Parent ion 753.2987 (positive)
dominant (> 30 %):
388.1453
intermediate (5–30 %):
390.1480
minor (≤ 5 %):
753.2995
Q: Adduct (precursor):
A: [2M+Na]+
Q: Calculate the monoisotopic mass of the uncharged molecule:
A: 365.1551
Q: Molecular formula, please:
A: C18H21F2N3O3
Q: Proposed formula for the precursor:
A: C36H42F4N6NaO6+
Q: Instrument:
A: Bruker timsTOF Pro 2
Q: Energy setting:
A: 20 eV
Q: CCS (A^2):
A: 275.8
